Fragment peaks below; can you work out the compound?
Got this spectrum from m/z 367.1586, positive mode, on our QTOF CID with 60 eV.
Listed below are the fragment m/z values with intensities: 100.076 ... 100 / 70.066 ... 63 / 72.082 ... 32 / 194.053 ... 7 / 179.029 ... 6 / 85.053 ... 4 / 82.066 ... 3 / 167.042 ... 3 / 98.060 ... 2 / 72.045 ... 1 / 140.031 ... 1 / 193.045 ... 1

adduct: [M+H]+
formula: C17H20F2N4O3
smiles: CN1CCOC(c2nc(-c3cc(F)c(N4CCOCC4)c(F)c3)no2)C1
